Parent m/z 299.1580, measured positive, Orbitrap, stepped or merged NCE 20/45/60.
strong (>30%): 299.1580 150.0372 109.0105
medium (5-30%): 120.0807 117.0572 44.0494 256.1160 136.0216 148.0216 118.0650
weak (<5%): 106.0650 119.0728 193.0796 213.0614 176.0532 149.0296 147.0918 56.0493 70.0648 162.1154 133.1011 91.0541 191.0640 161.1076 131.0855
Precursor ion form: [M+H]+. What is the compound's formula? C18H22N2S. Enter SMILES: Cc1ccc(Sc2ccccc2N2CCNCC2)c(C)c1. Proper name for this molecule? Vortioxetine.
